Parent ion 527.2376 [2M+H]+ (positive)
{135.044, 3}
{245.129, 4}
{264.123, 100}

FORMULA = C14H17NO4
SMILES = COc1cccc(C(=O)N2CCC(C)(C(=O)O)C2)c1
INSTRUMENT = Bruker timsTOF Pro 2
COLLISION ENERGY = 20 eV
CCS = 225.3
